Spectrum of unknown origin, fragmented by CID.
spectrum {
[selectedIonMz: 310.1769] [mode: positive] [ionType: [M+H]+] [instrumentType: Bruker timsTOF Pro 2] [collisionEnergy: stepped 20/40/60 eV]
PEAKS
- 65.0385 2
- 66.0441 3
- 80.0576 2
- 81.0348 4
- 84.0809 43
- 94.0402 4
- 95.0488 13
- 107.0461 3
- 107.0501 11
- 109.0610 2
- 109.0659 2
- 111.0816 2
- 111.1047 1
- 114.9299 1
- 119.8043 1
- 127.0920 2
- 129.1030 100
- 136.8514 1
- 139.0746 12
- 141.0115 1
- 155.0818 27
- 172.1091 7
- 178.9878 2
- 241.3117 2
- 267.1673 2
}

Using [M+H]+, the arithmetic 310.1769 - 1.0073 gives 309.1696 Da for M.
20 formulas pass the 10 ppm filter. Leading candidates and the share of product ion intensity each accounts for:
C15H23N3O4 +2.5 ppm, 93%
C13H20FN7O -5.5 ppm, 93%
C9H24N7O3P +5.8 ppm, 87%
C15H24ClN5 -7.8 ppm, 76%
C10H21F2N7O2 -9.2 ppm, 92%
Parsimony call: C15H23N3O4 (+2.5 ppm, RDBE 6) beats C13H20FN7O, which covers the fragments equally but needs more heteroatom kinds.
Working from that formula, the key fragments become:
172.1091 C7H14N3O2+, loss of C8H10O2
155.0818 C7H11N2O2+, loss of C8H13NO2
139.0746 C8H11O2+, loss of C7H13N3O2
129.1030 C6H13N2O+, loss of C9H11NO3
107.0501 C7H7O+, loss of C8H17N3O3
95.0488 C6H7O+, loss of C9H17N3O3
94.0402 C4H4N3+, loss of C11H20O4
84.0809 C5H10N+, loss of C10H14N2O4
81.0348 C5H5O+, loss of C10H19N3O3
Proposed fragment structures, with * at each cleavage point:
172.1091 *NC(=O)NC1CCCCNC1=O
155.0818 *C(=O)NC1CCCCNC1=O
139.0746 *C(CCOC)c1ccco1
129.1030 *NC1CCCCNC1=O
Output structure COCCC(NC(=O)NC1CCCCNC1=O)c1ccco1, formula C15H23N3O4.
